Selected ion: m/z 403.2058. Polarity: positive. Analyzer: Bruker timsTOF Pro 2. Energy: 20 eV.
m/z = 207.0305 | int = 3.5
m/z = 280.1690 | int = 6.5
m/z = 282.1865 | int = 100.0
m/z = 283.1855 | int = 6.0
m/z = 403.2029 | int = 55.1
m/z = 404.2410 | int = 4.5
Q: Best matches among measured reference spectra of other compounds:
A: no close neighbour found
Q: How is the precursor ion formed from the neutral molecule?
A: [M+H-H2O]+
Q: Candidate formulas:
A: C20H26F2N6O2 (+1.3 ppm), C22H32N2O4S (+1.9 ppm), C20H34F2N2OS2 (+2.4 ppm), C23H33FN2S2 (+5.2 ppm), C20H31F3N2O2S (+7.7 ppm); 114 CHNOPSFCl formulas within 10 ppm
Q: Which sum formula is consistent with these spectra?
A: C22H32N2O4S
Q: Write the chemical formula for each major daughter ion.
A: 282.1865 C19H24NO+; 280.1690 C19H22NO+
Q: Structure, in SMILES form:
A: C(=O)(NCc1ccc(CS(=O)(=O)NC(C)C)cc1)C12CC3CC(CC(O)(C3)C1)C2
